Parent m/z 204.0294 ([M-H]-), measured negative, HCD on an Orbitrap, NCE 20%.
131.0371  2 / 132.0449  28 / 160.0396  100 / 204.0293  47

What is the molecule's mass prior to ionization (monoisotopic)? 205.0375. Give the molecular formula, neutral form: C10H7NO4. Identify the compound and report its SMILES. O=c1[nH]c(-c2ccco2)ccc1C(=O)O.
